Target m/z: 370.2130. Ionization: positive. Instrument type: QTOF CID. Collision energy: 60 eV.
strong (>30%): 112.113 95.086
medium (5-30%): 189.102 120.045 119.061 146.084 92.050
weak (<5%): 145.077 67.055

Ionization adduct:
[M+H]+
Anyone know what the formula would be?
C21H27N3O3
Elucidated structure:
CC(=O)NC1(C(=O)Nc2cccc(-c3nc(C)c(C)o3)c2)CCC(C)CC1
Name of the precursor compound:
N-[3-(4,5-dimethyl-1,3-oxazol-2-yl)phenyl]-1-acetamido-4-methylcyclohexane-1-carboxamide
